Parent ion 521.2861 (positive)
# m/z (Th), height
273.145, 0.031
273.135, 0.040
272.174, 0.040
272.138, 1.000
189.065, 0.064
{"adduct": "[2M+Na]+", "neutral_mass": "249.1477", "formula": "C13H19N3O2", "smiles": "N1(C(=O)c2cc(N(C)C)ccn2)CCCC(O)C1", "instrument": "Bruker timsTOF Pro 2", "collision_energy": "40 eV", "ccs": "224.4"}
